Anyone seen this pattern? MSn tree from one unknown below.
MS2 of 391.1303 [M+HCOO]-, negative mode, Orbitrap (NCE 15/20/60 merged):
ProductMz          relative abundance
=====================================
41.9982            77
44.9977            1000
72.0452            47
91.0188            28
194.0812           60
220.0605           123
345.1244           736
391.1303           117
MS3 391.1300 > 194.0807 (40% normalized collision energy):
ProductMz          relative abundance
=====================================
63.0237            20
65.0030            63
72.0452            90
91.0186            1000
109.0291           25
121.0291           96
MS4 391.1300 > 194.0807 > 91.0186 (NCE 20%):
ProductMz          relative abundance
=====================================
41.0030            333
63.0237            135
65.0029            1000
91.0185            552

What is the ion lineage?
C19H20FN2O6- -(C9H8FNO3)-> C10H12NO3- -(C4H9NO2)-> C6H3O-
1. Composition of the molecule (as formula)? C18H19FN2O4
2. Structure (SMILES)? CC(O)(CNC(=O)NCc1ccc(F)cc1)c1ccc2c(c1)OCO2
